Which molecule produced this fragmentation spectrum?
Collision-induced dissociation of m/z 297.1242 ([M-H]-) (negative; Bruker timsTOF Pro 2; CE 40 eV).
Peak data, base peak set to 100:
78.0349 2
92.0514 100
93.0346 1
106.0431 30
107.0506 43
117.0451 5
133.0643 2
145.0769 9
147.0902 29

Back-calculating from [M-H]-, 297.1242 + 1.0073 yields a neutral mass of 298.1315 Da.
10 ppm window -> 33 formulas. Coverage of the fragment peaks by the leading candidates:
C17H18N2O3 -0.9 ppm, 100%
C11H19N6O2P +2.6 ppm, 100%
C10H15FN8O2 +4.3 ppm, 100%
Fragment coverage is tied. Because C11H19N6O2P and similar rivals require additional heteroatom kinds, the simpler C17H18N2O3 is chosen (-0.9 ppm; RDBE 10).
What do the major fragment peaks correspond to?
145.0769 C9H9N2-, loss of C8H8O3
117.0451 C7H5N2-, loss of C10H12O3
107.0506 C7H7O-, loss of C10H10N2O2
106.0431 C7H6O-, loss of C10H11N2O2
92.0514 C6H6N-, loss of C11H11NO3
Likely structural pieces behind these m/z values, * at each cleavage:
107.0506 *Cc1ccccc1O*
106.0431 *Cc1ccccc1O*
92.0514 *Cc1ncccc1*
The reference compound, CC1CN(Cc2ncccc2C(=O)O)Cc2ccccc2O1, has the formula C17H18N2O3.
